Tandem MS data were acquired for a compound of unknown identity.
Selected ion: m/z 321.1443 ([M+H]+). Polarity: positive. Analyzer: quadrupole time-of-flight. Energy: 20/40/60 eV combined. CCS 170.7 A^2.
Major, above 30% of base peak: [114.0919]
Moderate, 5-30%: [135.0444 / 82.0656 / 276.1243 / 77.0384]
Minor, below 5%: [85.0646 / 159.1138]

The [M+H]+ assignment implies a neutral mass of 321.1443 - 1.0073 = 320.1370 Da.
Of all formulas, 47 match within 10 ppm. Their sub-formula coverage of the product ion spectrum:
C16H20N2O5 -0.6 ppm, 100%
C10H21N6O4P +2.6 ppm, 100%
C9H20N8O3S -2.8 ppm, 100%
C17H16N6O -4.8 ppm, 100%
C12H16N8O3 +7.8 ppm, 100%
Equal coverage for C16H20N2O5 and C17H16N6O in the MS/MS; the formula we report is C16H20N2O5 (-0.6 ppm, RDBE 8).
Peak-by-peak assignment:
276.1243 C15H18NO4+, loss of formamide (or NH3 + CO) (CH3NO)
135.0444 C8H7O2+, loss of C8H14N2O3; methylenedioxybenzyl or methoxybenzoyl
114.0919 C6H12NO+, loss of C10H9NO4
82.0656 C5H8N+, loss of C11H13NO5
77.0384 C6H5+, loss of C10H16N2O5; phenyl
Fragment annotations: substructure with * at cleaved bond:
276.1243 *C1(COC)CCCN1C(=O)Cc1ccc2c(c1)OCO2
135.0444 *Cc1ccc2c(c1)OCO2
114.0919 *N1CCCC1(*)COC
With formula C16H20N2O5, the structure that explains the spectrum is NC(=O)C1(COC)CCCN1C(=O)Cc1ccc2c(c1)OCO2.
